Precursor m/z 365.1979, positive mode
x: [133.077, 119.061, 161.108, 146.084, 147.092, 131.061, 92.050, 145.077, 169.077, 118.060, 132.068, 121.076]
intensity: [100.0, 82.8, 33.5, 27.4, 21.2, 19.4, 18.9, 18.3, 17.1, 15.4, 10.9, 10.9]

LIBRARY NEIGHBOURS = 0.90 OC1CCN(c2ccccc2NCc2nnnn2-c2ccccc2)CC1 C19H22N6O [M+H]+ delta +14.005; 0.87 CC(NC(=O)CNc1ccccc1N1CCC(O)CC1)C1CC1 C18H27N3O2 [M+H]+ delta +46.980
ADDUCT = [M+H]+
FORMULA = C21H24N4O2
SMILES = Cc1cccc(-c2noc(CNc3ccccc3N3CCC(O)CC3)n2)c1
INSTRUMENT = Bruker timsTOF Pro 2
COLLISION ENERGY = 60 eV
CCS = 185.8
